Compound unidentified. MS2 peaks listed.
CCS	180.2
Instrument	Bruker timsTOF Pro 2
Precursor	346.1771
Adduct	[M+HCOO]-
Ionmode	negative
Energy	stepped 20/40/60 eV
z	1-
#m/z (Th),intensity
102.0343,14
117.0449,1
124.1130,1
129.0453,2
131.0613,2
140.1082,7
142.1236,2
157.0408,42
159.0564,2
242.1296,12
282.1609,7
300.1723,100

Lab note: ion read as [M+HCOO]-, so M = 346.1771 - 44.9982 = 301.1789 Da.
How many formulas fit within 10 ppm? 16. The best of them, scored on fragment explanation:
C17H23N3O2 -0.4 ppm, 100%
C15H28NO3P -5.9 ppm, 92%
C16H28ClNO2 -6.5 ppm, 91%
C13H19N9 +8.5 ppm, 96%
Under C17H23N3O2, m/z 282.1609 reads as C17H20N3O-; under C13H19N9 it has no valid formula.
On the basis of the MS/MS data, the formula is C17H23N3O2 (-0.4 ppm; 8 rings and double bonds).
Key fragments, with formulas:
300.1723 C17H22N3O2-, loss of formic acid from the adduct (CH2O2)
282.1609 C17H20N3O-, loss of CH4O3
242.1296 C14H16N3O-, loss of C4H8O3
157.0408 C9H5N2O-, loss of C9H19NO3
102.0343 C7H4N-, loss of C11H20N2O4
Matched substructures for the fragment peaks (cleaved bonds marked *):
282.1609 *C(CC)C1CCCCN1C(=O)CNc1ccc(C#N)cc1
242.1296 *C1CCCCN1C(=O)CNc1ccc(C#N)cc1
157.0408 *C(=O)CNc1ccc(C#N)cc1
102.0343 *c1ccc(C#N)cc1
Record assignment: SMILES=CCC(O)C1CCCCN1C(=O)CNc1ccc(C#N)cc1; formula=C17H23N3O2
